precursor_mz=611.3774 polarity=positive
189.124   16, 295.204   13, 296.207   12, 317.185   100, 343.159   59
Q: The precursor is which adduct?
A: [2M+Na]+
Q: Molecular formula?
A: C16H26N2O3
Q: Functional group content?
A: ester, amide, methoxy, tertiary amine, pyrrolidine
Q: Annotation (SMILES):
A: COC(=O)C1CCC(C(=O)N2CC3CN(C)CC3C2)CC1
Q: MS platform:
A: Bruker timsTOF Pro 2
Q: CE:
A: 40 eV
Q: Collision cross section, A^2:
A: 259.1
